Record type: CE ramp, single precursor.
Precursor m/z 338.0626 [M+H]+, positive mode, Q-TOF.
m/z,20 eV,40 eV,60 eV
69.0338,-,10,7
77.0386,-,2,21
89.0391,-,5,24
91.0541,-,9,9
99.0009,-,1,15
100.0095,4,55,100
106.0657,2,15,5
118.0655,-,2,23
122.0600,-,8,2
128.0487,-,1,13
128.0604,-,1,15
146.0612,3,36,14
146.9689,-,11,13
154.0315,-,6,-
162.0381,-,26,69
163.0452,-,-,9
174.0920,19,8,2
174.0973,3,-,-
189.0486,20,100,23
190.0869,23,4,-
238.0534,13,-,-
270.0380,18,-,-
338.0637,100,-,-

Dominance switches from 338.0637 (C14H16N3O3S2+) to 100.0095 (C3H4N2S+) across the collision energy range.
Note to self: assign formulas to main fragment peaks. 270.0380 C10H12N3O2S2+; 238.0534 C11H12NO3S+; 174.0920 C11H12NO+; 146.9689 C3H3N2OS2+; 146.0612 C9H8NO+; 118.0655 C8H8N+; 106.0657 C7H8N+; 100.0095 C3H4N2S+
MolecularFormula: C14H15N3O3S2
Putative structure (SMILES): O=C(NCc1ccc(S(=O)(=O)Nc2nccs2)cc1)C1CC1
Putative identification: N-({4-[(1,3-thiazol-2-yl)sulfamoyl]phenyl}methyl)cyclopropanecarboxamide
